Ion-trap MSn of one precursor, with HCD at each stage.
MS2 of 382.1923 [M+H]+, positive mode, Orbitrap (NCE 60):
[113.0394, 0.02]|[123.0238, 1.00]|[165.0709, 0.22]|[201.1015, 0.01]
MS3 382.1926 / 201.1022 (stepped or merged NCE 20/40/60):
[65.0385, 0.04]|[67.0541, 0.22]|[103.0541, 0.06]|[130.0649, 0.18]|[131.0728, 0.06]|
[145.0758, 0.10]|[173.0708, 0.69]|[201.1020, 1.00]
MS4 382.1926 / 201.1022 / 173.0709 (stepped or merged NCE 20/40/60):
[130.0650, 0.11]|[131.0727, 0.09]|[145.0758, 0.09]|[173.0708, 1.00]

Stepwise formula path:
C22H25FN3O2+, minus C10H12FNO gives C12H13N2O+, minus C2H4 gives C10H9N2O+
{"formula": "C22H24FN3O2", "class": "Organooxygen compounds / Carbonyl compounds", "smiles": "O=C(CCCN1CCC(n2c(=O)[nH]c3ccccc32)CC1)c1ccc(F)cc1", "name": "Benperidol"}
